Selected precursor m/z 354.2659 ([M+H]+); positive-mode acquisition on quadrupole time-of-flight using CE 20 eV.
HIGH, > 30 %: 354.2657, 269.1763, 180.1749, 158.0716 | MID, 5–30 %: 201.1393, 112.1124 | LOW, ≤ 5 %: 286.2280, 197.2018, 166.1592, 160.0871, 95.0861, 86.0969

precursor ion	C21H32N5+
neutral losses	C5H11N (piperidine) to 269.1763
formula	C21H31N5
smiles	c1cncc(C(NCC2(N3CCCCC3)CCCCC2)c2ncc[nH]2)c1
